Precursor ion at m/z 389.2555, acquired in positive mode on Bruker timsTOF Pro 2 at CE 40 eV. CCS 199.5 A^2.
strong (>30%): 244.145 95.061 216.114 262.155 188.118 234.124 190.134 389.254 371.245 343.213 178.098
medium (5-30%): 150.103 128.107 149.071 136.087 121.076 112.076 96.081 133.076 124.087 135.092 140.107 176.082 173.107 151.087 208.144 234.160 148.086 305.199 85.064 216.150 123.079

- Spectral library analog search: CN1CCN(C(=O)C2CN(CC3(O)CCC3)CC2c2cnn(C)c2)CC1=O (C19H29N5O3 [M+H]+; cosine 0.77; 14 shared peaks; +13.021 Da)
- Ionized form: [M+H]+
- Suggest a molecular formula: C21H32N4O3
- Rings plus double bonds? 8
- Structure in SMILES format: Cn1cc(C2CN(CC3(O)CCC3)CC2C(=O)N2CCOCC23CCC3)cn1
